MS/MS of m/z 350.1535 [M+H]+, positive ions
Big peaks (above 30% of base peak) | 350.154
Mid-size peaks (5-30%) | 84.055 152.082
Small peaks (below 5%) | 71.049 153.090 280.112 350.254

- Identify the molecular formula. C17H23N3O3S
- Note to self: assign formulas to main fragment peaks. 152.082 C7H10N3O+; 84.055 C3H6N3+
- Which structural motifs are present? sulfonamide; benzene ring; pyrazole
- Structure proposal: c1cc(C(C)(C)C)ccc1S(=O)(=O)Nc1cnn(C2CCOC2)c1
- Which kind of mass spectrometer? Orbitrap ID-X
- Which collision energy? NCE 20
